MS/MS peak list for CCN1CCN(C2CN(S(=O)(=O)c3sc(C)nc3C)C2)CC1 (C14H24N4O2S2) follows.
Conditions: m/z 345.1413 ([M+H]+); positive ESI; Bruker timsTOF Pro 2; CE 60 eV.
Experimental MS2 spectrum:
LARGE (> 30 %): 70.995 84.081 [C5H10N+] 97.076 [C5H9N2+] 111.093 [C6H11N2+] 112.023 [C5H6NS+] 112.100 [C6H12N2+] 125.108 [C7H13N2+] 175.984 [C5H6NO2S2+]
MEDIUM (5–30 %): 82.066 [C5H8N+] 83.061 [C4H7N2+] 96.082 [C6H10N+] 139.124 [C8H15N2+]
Ion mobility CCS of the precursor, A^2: 176.8
